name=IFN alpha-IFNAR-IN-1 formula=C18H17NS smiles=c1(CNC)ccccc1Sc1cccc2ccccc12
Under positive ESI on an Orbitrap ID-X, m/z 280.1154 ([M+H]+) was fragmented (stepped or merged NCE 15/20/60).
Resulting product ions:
280.1159,94 C18H18NS+; 249.0732,1000 C17H13S+; 247.0577,440 C17H11S+; 234.0499,63 C16H10S+; 216.0934,157; 215.0856,343; 171.0264,52; 115.0541,152
